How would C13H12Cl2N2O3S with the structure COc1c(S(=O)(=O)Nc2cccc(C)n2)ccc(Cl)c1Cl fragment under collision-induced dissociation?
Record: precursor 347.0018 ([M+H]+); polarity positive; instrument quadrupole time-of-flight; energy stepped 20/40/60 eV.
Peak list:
> 30 %:
108.069 [C6H8N2+], 347.002 [C13H13Cl2N2O3S+], 80.050 [C5H6N+], 81.057
5–30 %:
107.061 [C6H7N2+], 238.934 [C7H5Cl2O3S+], 190.967, 111.000 [C6H4Cl+]
